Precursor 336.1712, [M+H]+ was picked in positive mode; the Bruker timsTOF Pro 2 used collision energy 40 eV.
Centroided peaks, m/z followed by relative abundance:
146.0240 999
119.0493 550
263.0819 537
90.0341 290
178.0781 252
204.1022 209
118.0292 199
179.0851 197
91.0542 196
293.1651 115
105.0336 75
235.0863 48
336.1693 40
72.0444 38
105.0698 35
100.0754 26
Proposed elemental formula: C20H21N3O2
Any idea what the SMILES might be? CCN(CC)C(=O)c1ccc(-c2nnc(-c3ccccc3C)o2)cc1
